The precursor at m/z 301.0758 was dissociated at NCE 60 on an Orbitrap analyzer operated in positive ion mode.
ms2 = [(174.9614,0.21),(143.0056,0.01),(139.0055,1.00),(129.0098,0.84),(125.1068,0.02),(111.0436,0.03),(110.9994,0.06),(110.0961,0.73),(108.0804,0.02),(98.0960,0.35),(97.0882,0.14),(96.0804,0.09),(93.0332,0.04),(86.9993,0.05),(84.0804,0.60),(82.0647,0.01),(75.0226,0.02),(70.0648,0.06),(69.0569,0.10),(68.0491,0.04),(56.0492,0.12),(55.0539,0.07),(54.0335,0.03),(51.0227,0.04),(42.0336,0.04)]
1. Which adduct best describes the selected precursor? [M+H]+
2. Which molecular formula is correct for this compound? C13H17ClN2O2S
3. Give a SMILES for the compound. O=S(=O)(c1cccc(Cl)c1)N1CC(N2CCCC2)C1
